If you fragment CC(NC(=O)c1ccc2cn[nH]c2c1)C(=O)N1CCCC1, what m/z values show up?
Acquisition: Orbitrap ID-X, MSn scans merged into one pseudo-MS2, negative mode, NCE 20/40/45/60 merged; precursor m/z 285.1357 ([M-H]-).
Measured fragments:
186.0672 999 C10H8N3O-
285.1349 934 C15H17N4O2-
214.0621 728 C11H8N3O2-
117.0458 634 C7H5N2-
143.0614 376
116.0380 321 C7H4N2-
170.0722 151 C10H8N3-
142.0410 111 C8H4N3-
199.0385 105 C10H5N3O2-
41.9983 92 CNO-
170.0359 57 C9H4N3O-
171.0437 56 C9H5N3O-
